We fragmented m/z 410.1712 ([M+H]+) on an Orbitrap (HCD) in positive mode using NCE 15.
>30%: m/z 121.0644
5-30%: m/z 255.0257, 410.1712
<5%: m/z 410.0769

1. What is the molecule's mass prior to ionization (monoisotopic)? 409.1638
2. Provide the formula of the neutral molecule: C22H23N3O5
3. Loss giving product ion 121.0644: C14H15N3O4
4. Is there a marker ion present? 121.0644 = methoxybenzyl
5. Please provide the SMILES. COC(=O)c1ccc2c(=O)n(Cc3ccc(OC)cc3)c(N3CCOCC3)nc2c1
6. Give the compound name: METHYL 3-[(4-METHOXYPHENYL)METHYL]-2-(MORPHOLIN-4-YL)-4-OXO-3,4-DIHYDROQUINAZOLINE-7-CARBOXYLATE
